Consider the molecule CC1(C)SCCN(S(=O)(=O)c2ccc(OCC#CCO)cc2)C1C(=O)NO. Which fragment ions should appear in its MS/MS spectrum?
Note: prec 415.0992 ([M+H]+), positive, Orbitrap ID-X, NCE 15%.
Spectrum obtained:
major (above 30% of base peak): 354.083 [C16H20NO4S2+] 129.060 [C6H11NS+] 119.085 [C9H11+]
moderate (5-30%): 135.080 [C9H11O+]
minor (below 5%): 415.099 [C17H23N2O6S2+] 229.097 209.026 [C10H9O3S+] 133.064 [C9H9O+] 130.068 [C6H12NS+]
